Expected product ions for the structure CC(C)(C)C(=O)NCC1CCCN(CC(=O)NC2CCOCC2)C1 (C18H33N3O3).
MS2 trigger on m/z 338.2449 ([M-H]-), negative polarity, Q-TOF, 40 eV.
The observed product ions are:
Product m/z;Abund;Ion
100.0773;48;C5H10NO-
209.1672;39;C12H21N2O-
211.1810;24;C12H23N2O-
237.1612;26;C13H21N2O2-
254.1854;4;
308.2352;17;C17H30N3O2-
338.2457;100;C18H32N3O3-
